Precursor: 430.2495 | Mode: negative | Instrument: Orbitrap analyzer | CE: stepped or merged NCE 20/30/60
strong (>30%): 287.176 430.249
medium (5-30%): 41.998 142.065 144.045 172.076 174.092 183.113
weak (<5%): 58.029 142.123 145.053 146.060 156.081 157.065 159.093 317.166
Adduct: [M-H]-
Candidate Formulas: C27H33N3O2 (-1.2 ppm), C18H39ClFN3O5 (+1.3 ppm), C20H30FN9O (+2.4 ppm), C21H39Cl2N5 (-3.4 ppm), C18H40F2N3O2PS (+4.8 ppm); 33 CHNOPSFCl formulas within 5 ppm
Formula: C27H33N3O2
Smiles: CC(C)CCNC(=O)C1(C)CCc2ccccc2C(=O)N1CCc1c[nH]c2ccccc12
